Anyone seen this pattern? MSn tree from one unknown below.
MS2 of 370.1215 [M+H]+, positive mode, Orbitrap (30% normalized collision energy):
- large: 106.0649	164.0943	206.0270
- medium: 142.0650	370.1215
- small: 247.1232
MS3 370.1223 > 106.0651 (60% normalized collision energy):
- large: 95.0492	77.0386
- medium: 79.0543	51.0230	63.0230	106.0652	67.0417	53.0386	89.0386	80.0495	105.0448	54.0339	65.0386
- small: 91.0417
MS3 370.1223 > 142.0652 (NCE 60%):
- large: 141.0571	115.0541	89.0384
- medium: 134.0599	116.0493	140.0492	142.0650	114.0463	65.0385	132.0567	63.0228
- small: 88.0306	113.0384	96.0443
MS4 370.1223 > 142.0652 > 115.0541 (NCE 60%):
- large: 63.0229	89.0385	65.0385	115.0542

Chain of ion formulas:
C19H20N3O3S+ -(C12H12N2O3S)-> C7H8N+
C19H20N3O3S+ -(C9H12N2O3S)-> C10H8N+ -(CHN)-> C9H7+
Formula	C19H19N3O3S
Smiles	CNC(=O)Cc1ccc(NS(=O)(=O)c2c(C)ccc3cccnc23)cc1
